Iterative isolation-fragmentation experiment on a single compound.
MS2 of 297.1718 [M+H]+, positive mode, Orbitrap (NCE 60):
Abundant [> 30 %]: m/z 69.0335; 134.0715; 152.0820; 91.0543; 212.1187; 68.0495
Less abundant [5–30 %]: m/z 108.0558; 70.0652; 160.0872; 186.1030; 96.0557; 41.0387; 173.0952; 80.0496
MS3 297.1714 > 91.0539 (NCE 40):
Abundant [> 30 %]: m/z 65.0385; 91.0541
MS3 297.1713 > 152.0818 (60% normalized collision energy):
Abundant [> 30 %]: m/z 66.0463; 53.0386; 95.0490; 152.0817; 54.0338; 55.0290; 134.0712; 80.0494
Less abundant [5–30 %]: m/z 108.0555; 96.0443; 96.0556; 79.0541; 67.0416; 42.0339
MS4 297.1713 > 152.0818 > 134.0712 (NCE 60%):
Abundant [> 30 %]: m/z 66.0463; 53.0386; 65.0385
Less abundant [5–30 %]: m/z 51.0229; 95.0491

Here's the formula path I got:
C17H21N4O+ -(C10H14N4O)-> C7H7+
{"formula": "C17H20N4O", "smiles": "O=C(NC1CCc2nnc(Cc3ccccc3)n2C1)C1CC1"}
